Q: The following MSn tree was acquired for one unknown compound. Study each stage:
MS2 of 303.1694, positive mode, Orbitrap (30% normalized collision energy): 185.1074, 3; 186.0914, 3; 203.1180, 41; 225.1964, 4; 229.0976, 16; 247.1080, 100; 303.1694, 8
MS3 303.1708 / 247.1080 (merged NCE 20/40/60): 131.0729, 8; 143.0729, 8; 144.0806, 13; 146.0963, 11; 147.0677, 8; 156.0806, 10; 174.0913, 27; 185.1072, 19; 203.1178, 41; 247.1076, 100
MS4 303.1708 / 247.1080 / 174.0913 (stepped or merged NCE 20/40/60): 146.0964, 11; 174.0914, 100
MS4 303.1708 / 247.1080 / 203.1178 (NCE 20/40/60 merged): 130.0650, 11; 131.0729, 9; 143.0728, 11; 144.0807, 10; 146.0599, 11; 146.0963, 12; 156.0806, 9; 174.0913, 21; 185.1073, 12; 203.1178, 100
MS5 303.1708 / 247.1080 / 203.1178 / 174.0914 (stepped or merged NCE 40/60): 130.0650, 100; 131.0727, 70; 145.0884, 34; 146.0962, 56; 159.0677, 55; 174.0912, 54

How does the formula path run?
C17H23N2O3+, minus C4H8 gives C13H15N2O3+, minus C2H3NO2 gives C11H12NO+
C17H23N2O3+, minus C4H8 gives C13H15N2O3+, minus CO2 gives C12H15N2O+, minus CH3N gives C11H12NO+
1. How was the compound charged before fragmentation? [M+H]+
2. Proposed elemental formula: C17H22N2O3
3. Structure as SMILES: CC(C)(C)OC(=O)N1CCC2(CC1)Cc1ncccc1C2=O
